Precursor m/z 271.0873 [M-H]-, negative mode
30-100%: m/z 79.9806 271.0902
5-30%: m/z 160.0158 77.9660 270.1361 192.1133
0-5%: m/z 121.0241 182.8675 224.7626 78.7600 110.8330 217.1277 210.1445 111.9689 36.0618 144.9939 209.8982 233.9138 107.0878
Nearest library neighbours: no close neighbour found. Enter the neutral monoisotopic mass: 272.0943. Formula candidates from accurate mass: C10H22ClO4P (+0.6 ppm), C10H16N4O3S (+1.0 ppm), C10H14ClFN6 (-2.5 ppm), C8H21N2O4PS (-5.1 ppm), C9H20O7S (+5.9 ppm); 33 CHNOPSFCl formulas within 10 ppm. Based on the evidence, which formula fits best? C10H16N4O3S. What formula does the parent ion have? C10H15N4O3S-. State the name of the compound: N-(3-methylcyclobutyl)-2-(4-sulfamoyl-1H-pyrazol-1-yl)acetamide. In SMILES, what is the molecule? CC1CC(NC(=O)Cn2cc(S(N)(=O)=O)cn2)C1. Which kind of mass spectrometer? Bruker timsTOF Pro 2. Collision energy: 20/40/60 eV combined. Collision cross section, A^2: 168.7.
